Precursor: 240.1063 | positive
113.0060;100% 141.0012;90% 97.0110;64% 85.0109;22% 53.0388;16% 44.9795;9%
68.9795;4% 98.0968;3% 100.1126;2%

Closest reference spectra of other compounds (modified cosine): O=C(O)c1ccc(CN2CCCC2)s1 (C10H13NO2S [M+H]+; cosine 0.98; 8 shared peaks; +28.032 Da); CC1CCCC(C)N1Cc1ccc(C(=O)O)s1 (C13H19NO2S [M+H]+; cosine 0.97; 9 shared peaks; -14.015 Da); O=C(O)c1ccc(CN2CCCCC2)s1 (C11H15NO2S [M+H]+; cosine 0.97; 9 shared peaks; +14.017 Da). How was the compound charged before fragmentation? [M+H]+. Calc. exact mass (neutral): 239.0980. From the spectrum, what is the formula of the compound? C12H17NO2S. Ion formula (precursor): C12H18NO2S+. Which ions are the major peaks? 141.0012 C6H5O2S+, 113.0060 C5H5OS+, 97.0110 C5H5S+, 85.0109 C4H5S+, 53.0388 C4H5+. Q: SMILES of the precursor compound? CC1CCCN(Cc2ccc(C(=O)O)s2)C1. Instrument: Orbitrap ID-X. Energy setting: NCE 60.
